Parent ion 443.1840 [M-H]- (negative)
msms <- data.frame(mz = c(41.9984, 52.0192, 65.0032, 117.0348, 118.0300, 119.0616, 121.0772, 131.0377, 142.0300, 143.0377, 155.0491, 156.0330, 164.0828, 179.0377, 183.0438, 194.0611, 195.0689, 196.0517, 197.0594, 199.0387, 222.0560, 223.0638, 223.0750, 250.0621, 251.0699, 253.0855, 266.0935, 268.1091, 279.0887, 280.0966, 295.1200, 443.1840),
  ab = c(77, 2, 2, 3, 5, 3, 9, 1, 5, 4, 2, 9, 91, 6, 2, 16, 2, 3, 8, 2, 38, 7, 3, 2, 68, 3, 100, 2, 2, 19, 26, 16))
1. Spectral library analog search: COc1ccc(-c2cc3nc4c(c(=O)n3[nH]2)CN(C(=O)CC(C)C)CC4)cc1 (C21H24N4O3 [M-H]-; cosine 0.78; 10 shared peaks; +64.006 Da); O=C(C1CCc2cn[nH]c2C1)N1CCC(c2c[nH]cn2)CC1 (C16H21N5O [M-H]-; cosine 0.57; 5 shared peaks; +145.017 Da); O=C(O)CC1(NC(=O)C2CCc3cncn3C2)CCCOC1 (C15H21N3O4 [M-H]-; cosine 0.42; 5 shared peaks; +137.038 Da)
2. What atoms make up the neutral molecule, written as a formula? C24H24N6O3
3. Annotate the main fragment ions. 295.1200 C16H15N4O2-; 266.0935 C15H12N3O2-; 251.0699 C12H7N6O-; 164.0828 C8H10N3O-; 156.0330 C9H4N2O-; 121.0772 C7H9N2-; 118.0300 C7H4NO-; 41.9984 CNO-
4. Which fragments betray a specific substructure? 41.9984 = cyanate
5. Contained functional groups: amide; methoxy; benzene ring; pyrazole; pyrimidine
6. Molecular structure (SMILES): COc1ccc(-c2cc3nc4c(c(=O)n3[nH]2)CN(C(=O)c2n[nH]c3c2CCCC3)CC4)cc1
7. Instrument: Orbitrap ID-X, MSn scans merged into one pseudo-MS2
8. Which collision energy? stepped or merged NCE 20/40/45/60
